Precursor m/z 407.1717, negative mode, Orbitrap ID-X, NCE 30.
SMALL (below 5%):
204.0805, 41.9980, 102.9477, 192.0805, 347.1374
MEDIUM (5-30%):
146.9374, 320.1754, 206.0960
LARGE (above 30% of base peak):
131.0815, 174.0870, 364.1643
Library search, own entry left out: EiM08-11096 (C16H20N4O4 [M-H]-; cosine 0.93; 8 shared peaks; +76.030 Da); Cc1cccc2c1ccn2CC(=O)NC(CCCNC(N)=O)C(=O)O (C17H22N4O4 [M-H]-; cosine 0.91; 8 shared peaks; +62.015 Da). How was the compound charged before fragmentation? [M-H]-. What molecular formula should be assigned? C22H24N4O4. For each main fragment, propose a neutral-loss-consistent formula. 364.1643 C21H22N3O3-; 320.1754 C20H22N3O-; 206.0960 C15H12N-; 174.0870 C6H12N3O3-; 131.0815 C5H11N2O2-. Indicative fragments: 41.9980 = cyanate. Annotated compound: EiM08-07336. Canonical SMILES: OC(=O)C(CCCNC(N)=O)NC(=O)Cn1c(-c2ccccc2)cc2ccccc21.
